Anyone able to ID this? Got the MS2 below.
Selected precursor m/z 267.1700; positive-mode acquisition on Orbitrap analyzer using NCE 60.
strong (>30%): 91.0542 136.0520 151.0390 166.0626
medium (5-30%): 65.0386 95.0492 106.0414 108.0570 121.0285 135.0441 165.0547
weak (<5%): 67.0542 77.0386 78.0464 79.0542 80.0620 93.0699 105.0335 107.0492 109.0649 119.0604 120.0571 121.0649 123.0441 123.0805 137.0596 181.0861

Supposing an [M+H]+ ion, M works out to 267.1700 - 1.0073 = 266.1627 Da.
Candidates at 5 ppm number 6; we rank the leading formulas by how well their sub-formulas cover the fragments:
C14H22N2O3 -1.2 ppm, 100%
C12H24F2N2S -0.4 ppm, 49%
C7H19FN8O2 +4.6 ppm, 29%
C8H23N6O2P +2.7 ppm, 1%
C12H24F2N2S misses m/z 136.0520; C14H22N2O3 gets it as C8H8O2+.
The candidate C14H22N2O3 wins on explained fragment intensity; error -1.2 ppm, RDBE 5.
Going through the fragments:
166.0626 C9H10O3+, loss of C5H13N2
165.0547 C9H9O3+, loss of C5H14N2
151.0390 C8H7O3+, loss of C6H16N2
136.0520 C8H8O2+, loss of C6H15N2O
135.0441 C8H7O2+, loss of C6H16N2O
121.0285 C7H5O2+, loss of C7H18N2O
108.0570 C7H8O+, loss of C7H15N2O2
106.0414 C7H6O+, loss of C7H17N2O2
91.0542 C7H7+, loss of C7H16N2O3; benzyl/tropylium
What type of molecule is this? Phenylmethylamines
Structure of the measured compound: Trimetazidine, C14H22N2O3, COc1ccc(CN2CCNCC2)c(OC)c1OC.
